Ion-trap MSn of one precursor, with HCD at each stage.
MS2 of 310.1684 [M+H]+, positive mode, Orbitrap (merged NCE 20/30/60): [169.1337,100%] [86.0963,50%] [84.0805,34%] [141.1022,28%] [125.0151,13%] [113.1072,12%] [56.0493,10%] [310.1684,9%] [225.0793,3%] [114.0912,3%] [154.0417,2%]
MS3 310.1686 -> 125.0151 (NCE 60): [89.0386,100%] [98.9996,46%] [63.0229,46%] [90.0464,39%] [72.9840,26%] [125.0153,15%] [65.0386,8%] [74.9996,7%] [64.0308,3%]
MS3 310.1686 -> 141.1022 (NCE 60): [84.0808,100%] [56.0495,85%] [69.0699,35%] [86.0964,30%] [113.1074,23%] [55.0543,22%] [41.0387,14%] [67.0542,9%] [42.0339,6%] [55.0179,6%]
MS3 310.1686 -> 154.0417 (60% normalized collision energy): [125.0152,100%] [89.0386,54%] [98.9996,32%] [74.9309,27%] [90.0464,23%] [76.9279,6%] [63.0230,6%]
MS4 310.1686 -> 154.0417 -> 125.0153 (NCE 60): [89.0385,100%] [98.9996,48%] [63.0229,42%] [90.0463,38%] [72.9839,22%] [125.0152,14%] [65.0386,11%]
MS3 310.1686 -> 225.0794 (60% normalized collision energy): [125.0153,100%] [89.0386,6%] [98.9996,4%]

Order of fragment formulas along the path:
C16H25ClN3O+ -(C9H19N3O)-> C7H6Cl+
C16H25ClN3O+ -(C9H12ClN)-> C7H13N2O+
C16H25ClN3O+ -(C8H16N2O)-> C8H9ClN+ -(CH3N)-> C7H6Cl+
C16H25ClN3O+ -(C5H11N)-> C11H14ClN2O+
FORMULA: C16H24ClN3O
SMILES: NC(CCNCc1ccc(Cl)cc1)C(=O)N1CCCCC1
